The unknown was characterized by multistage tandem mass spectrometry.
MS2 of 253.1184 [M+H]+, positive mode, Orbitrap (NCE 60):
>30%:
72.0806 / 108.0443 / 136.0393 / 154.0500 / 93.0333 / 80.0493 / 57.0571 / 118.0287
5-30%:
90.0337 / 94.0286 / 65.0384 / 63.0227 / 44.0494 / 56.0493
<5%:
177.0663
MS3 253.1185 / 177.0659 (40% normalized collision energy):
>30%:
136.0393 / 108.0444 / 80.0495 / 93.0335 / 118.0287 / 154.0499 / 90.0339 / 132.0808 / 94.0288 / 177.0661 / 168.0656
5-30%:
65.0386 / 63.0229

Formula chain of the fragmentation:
C12H17N2O4+, minus C3H8O2 gives C9H9N2O2+
{"formula": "C12H16N2O4", "smiles": "Cc1nc(C(=O)N(C)CC(C)O)ccc1C(=O)O"}
